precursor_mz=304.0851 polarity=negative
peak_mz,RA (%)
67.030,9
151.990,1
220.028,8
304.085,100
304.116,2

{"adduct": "[M-H]-", "candidate_formulas": "C9H17F2NO8 (+0.5 ppm), C10H16ClF4N3O (+1.9 ppm), C15H16ClN3O2 (-2.4 ppm), C8H13ClFN9O (+2.7 ppm), C12H19NO6S (-3.1 ppm); 24 CHNOPSFCl formulas within 5 ppm", "formula": "C15H16ClN3O2", "fragments": "220.028 C10H7ClN3O-; 67.030 C3H3N2-", "rdbe": "9", "smiles": "O=C(Nc1cccc(Cl)c1)c1ccnn1C1CCOCC1", "instrument": "Orbitrap ID-X", "collision_energy": "NCE 20"}
